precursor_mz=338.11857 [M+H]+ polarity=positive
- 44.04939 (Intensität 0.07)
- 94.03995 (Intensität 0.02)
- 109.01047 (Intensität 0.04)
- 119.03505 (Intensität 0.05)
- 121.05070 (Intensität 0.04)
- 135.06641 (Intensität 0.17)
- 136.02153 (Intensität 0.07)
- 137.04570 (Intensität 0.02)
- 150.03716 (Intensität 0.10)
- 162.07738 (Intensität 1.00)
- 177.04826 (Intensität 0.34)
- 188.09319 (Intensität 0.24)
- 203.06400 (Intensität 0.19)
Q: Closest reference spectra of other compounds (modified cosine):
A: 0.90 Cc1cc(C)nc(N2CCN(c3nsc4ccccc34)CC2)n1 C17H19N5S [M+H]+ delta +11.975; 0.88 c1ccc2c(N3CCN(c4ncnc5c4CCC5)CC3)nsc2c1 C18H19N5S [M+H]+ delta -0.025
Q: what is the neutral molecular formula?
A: C16H15N7S
Q: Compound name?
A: 6-[4-(1,3-benzothiazol-2-yl)piperazin-1-yl]-9H-purine
Q: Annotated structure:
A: c1ccc2sc(N3CCN(c4ncnc5nc[nH]c45)CC3)nc2c1
Q: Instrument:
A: Orbitrap ID-X
Q: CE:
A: 60% (normalized)
